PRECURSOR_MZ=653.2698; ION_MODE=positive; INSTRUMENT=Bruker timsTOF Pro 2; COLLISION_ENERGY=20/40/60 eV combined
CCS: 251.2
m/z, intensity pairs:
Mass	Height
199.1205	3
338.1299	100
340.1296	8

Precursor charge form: [2M+Na]+
Predicted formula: C17H21N3OS
Predicted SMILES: Cc1nc(CC(=O)N2CC(C)CN(C)c3ccccc32)cs1
Name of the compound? 1-(3,5-dimethyl-2,3,4,5-tetrahydro-1H-1,5-benzodiazepin-1-yl)-2-(2-methyl-1,3-thiazol-4-yl)ethan-1-one
